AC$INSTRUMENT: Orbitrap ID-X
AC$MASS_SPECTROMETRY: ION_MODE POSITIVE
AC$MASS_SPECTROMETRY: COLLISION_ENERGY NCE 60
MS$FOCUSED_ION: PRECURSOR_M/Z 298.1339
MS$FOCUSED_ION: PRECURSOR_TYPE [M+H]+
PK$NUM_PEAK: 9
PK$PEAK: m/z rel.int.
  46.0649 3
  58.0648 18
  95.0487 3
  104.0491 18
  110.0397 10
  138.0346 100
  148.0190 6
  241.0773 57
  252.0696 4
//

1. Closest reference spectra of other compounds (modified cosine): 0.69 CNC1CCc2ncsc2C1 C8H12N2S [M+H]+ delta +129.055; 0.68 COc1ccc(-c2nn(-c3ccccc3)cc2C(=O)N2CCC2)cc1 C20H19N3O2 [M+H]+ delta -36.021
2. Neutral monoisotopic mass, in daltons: 297.1277
3. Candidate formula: C17H16FN3O
4. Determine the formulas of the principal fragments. 241.0773 C14H10FN2O+; 148.0190 C8H3FNO+; 58.0648 C3H8N+
5. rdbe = 11
6. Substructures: primary amine, benzene ring, pyrimidine, aryl fluoride
7. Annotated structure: CCC(N)c1nc2cccc(F)c2c(=O)n1-c1ccccc1
